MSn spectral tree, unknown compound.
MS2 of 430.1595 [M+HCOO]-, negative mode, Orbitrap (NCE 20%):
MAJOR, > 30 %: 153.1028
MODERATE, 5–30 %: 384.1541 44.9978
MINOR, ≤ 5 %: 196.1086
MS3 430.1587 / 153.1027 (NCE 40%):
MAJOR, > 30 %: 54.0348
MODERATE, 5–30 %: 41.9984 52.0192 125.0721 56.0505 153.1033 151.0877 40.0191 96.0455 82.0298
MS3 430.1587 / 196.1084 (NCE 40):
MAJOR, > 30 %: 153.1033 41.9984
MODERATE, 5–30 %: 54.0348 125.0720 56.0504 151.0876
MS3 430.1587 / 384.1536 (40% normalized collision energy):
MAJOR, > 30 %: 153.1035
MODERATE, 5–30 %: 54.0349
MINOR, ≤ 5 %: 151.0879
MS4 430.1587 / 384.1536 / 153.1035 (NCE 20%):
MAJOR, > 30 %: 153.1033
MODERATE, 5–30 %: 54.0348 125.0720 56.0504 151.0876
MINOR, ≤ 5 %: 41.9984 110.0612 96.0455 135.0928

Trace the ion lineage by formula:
C19H23F3N3O5-, minus C11H10F3NO4 gives C8H13N2O-
C19H23F3N3O5-, minus C10H9F3O3 gives C9H14N3O2-
C19H23F3N3O5-, minus CH2O2 gives C18H21F3N3O3-, minus C10H8F3NO2 gives C8H13N2O-
formula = C18H22F3N3O3
smiles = O=C(NC1CC1)C1CCCN1C(=O)NCCc1ccc(OC(F)(F)F)cc1
